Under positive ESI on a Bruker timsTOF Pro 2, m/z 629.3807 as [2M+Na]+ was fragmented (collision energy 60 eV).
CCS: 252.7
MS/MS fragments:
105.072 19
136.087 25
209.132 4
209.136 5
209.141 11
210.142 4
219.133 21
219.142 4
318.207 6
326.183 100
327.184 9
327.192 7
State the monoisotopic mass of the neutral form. 303.1947
Identify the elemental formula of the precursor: C34H50N6NaO4+
What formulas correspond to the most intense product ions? 136.087 C7H10N3+, 105.072 C8H9+
Composition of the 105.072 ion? C8H9+
Formula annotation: C17H25N3O2
Note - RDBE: 7
Substructures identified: amide, secondary amine, tertiary amine, benzene ring, morpholine
Candidate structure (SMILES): O1CCN(C)CC1CNC(C)C(=O)N1CCc2ccccc21
